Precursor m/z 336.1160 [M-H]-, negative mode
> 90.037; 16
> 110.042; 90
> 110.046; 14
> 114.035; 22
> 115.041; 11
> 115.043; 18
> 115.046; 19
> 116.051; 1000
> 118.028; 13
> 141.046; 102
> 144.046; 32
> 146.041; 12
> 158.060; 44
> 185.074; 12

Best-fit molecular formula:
C19H16FN3O2
Peak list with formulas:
158.060 C10H8NO-; 141.046 C9H5N2-; 110.042 C6H5FN-
Structural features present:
amide; lactam; nitrile; benzene ring; aryl fluoride
Give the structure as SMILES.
N#CCc1cccc(C(=O)NC2CCN(c3ccccc3F)C2=O)c1
Identity:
3-(cyanomethyl)-N-[1-(2-fluorophenyl)-2-oxopyrrolidin-3-yl]benzamide
Instrument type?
Bruker timsTOF Pro 2
Which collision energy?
60 eV
Collision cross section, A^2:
186.3
